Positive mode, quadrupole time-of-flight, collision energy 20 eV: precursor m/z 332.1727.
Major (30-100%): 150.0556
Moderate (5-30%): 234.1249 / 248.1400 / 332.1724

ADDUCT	[M+H]+
FORMULA	C16H21N5O3
SMILES	COc1nc(C)ccc1C(=O)N1CCN(Cc2noc(C)n2)CC1
